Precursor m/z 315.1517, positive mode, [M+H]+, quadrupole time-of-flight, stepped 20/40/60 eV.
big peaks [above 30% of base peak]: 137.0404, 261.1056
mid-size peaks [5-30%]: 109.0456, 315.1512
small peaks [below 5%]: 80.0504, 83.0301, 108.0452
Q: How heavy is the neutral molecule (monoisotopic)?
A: 314.1431
Q: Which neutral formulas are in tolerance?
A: C16H24FO3P (-0.9 ppm), C18H19FN2O2 (+4.4 ppm), C13H17F3N6 (-7.2 ppm), C9H23ClN6O4 (-8.0 ppm), C8H23FN8S2 (-8.6 ppm); 39 CHNOPSFCl formulas within 10 ppm
Q: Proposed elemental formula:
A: C18H19FN2O2
Q: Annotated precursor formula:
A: C18H20FN2O2+
Q: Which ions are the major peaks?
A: 261.1056 C14H14FN2O2+; 137.0404 C8H6FO+; 109.0456 C7H6F+
Q: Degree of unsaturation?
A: 10
Q: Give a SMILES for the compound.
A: Cc1ccc(F)cc1C(=O)NCc1ccnc(OCC2CC2)c1
